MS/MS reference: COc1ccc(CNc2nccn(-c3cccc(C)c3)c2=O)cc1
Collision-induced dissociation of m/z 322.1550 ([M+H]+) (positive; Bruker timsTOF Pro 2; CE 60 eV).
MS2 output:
abundant, >30%: 121.065 [C8H9O+]
less abundant, 5-30%: 77.040 [C6H5+]; 78.048 [C6H6+]; 91.055 [C7H7+]
low abundance, <5%: 106.042
